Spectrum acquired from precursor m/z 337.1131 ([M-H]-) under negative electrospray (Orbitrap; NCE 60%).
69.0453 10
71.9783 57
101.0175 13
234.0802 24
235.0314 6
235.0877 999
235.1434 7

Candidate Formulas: C18H18N4OS (+0.7 ppm), C7H18ClF3N8O2 (+3.1 ppm), C7H21ClF2N8OS (-3.5 ppm); 37 CHNOPSFCl formulas within 5 ppm
Formula: C18H18N4OS
Groups: benzene ring; pyrimidine
Smiles: CCNC(=S)Nn1c(-c2ccc(C)cc2)nc2ccccc2c1=O
Name: N-ethyl-N'-(2-(4-methylphenyl)-4-oxo-3(4H)-quinazolinyl)thiourea
